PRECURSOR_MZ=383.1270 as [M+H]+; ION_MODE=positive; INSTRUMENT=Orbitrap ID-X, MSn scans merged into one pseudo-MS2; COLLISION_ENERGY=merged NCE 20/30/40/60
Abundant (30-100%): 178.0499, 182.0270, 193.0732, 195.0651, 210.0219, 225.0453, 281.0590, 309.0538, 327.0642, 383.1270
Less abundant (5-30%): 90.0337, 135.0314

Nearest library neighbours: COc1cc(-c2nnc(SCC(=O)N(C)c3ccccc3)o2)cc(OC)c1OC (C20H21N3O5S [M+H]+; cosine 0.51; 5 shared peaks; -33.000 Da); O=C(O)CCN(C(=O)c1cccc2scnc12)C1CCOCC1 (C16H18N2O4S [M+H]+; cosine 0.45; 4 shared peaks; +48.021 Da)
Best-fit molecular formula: C17H22N2O6S
Which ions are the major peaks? 327.0642 C13H15N2O6S+, 309.0538 C13H13N2O5S+, 281.0590 C12H13N2O4S+
Which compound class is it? Phenol ethers / Anisoles
Structure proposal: CCCCOC(=O)CSc1nnc(-c2cc(OC)c(OC)c(OC)c2)o1
Give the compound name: butyl {[5-(3,4,5-trimethoxyphenyl)-1,3,4-oxadiazol-2-yl]sulfanyl}acetate
